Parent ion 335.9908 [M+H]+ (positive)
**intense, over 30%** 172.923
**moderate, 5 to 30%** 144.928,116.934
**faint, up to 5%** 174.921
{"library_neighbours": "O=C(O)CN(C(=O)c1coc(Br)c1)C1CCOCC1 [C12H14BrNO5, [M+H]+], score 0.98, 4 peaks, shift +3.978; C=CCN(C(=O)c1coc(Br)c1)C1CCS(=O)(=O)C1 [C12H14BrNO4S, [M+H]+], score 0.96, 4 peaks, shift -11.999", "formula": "C11H14BrNO4S", "smiles": "CC1CCN(C(=O)c2coc(Br)c2)CCS1(=O)=O", "instrument": "Bruker timsTOF Pro 2", "collision_energy": "40 eV", "ccs": "164.2"}
